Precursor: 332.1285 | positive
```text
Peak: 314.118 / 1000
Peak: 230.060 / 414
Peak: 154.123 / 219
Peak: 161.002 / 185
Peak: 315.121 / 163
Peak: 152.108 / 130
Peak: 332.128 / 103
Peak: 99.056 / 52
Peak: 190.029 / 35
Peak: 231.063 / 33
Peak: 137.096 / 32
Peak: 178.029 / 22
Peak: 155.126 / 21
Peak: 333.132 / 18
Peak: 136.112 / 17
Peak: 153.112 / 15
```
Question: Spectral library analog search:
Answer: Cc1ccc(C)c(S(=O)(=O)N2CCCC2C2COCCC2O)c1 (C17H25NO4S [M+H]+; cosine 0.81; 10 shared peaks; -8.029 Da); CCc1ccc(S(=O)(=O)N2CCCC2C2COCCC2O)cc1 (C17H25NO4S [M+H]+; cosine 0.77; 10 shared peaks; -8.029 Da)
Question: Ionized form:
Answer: [M+H]+
Question: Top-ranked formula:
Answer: C13H21N3O5S
Question: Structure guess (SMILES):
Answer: Cc1onc(N)c1S(=O)(=O)N1CCCCC1CCCC(=O)O
Question: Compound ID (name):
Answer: 4-{1-[(3-amino-5-methyl-1,2-oxazol-4-yl)sulfonyl]piperidin-2-yl}butanoic acid
Question: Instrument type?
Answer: Bruker timsTOF Pro 2
Question: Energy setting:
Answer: 20 eV
Question: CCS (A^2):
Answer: 167.8
